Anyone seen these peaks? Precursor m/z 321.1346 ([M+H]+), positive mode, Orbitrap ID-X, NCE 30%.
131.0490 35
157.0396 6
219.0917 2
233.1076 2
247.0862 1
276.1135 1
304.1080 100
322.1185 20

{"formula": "C18H16N4O2", "fragments": "304.1080 C18H14N3O2+; 157.0396 C9H5N2O+; 131.0490 C9H7O+", "smiles": "c1c(C(=O)NCCc2cccc(C(N)=O)c2)ccc2nccnc12"}
